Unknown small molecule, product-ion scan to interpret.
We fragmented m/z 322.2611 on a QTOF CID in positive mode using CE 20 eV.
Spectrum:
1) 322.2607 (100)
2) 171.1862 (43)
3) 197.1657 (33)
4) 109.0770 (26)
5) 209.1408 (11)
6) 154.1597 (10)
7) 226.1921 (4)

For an [M+H]+ ion, the uncharged species has mass 322.2611 - 1.0073 = 321.2538 Da.
10 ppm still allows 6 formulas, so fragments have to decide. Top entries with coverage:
C14H32FN5O2 -0.6 ppm, 42%
C15H36N3O2P -2.1 ppm, 42%
C17H31N5O +3.0 ppm, 100%
In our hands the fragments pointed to C17H31N5O: +3.0 ppm, RDBE 5.
Reading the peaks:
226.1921 C12H24N3O+, loss of C5H8N2
209.1408 C10H17N4O+, loss of C7H15N
197.1657 C11H21N2O+, loss of C6H11N3
171.1862 C10H23N2+, loss of C7H9N3O
154.1597 C10H20N+, loss of C7H12N4O
109.0770 C6H9N2+, loss of C11H23N3O
Fragmentation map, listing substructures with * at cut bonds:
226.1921 *CNC(=O)NC(C)CN1CC(C)CC(C)C1
209.1408 *CC(C)NC(=O)NCc1cnn(C)c1C
197.1657 *C(=O)NC(C)CN1CC(C)CC(C)C1
171.1862 *NC(C)CN1CC(C)CC(C)C1
Verdict: 3-[(1,5-dimethyl-1H-pyrazol-4-yl)methyl]-1-[1-(3,5-dimethylpiperidin-1-yl)propan-2-yl]urea, formula C17H31N5O, SMILES Cc1c(CNC(=O)NC(C)CN2CC(C)CC(C)C2)cnn1C.
